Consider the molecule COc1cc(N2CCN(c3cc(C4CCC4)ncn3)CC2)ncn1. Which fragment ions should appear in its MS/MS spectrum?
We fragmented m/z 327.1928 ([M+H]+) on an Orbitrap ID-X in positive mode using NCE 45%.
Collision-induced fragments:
BIG PEAKS (>30%): m/z 178.098 [C9H12N3O+]; 299.162 [C15H19N6O+]
MID-SIZE PEAKS (5-30%): m/z 137.071 [C7H9N2O+]; 148.087 [C8H10N3+]; 152.082 [C7H10N3O+]; 174.103 [C10H12N3+]; 176.118 [C10H14N3+]; 327.193 [C17H23N6O+]
